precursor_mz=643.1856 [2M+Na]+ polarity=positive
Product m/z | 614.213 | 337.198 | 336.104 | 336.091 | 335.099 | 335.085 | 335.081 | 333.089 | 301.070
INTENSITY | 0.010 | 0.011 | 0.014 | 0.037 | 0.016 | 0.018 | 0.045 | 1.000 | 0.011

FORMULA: C14H18N2O4S
RDBE: 7
INSTRUMENT: Bruker timsTOF Pro 2
COLLISION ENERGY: 20/40/60 eV combined
CCS: 244.1
